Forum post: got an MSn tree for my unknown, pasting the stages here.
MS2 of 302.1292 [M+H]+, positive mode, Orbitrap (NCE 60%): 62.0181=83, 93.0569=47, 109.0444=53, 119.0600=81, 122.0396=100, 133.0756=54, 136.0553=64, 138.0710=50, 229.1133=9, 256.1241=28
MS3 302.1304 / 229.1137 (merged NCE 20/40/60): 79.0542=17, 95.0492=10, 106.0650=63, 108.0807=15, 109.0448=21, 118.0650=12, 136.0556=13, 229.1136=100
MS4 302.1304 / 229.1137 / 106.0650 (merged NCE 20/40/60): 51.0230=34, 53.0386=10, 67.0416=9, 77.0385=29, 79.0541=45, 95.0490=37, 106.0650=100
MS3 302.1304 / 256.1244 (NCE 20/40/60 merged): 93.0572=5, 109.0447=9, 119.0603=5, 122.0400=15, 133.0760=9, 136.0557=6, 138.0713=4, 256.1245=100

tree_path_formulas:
C16H17FN3O2+, minus CH2O2 gives C15H15FN3+
Formula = C16H16FN3O2
Smiles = C1CN(c2cccc(C(=O)O)n2)CCN1c1ccc(F)cc1
